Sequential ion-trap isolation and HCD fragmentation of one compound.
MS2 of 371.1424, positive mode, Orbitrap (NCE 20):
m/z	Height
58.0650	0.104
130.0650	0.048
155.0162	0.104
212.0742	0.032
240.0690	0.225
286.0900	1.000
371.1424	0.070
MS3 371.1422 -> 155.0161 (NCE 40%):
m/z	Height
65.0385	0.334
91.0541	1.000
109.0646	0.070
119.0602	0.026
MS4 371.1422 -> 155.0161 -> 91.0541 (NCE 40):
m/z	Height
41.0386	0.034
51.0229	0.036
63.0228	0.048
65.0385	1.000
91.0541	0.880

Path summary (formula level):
C20H23N2O3S+ -(C13H16N2O)-> C7H7O2S+ -(O2S)-> C7H7+
Which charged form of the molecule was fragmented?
[M+H]+
Formula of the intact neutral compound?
C20H22N2O3S
Molecular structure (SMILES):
C(=O)(C1Cc2ccccc2CN1S(=O)(=O)c1ccc(C)cc1)N1CCC1
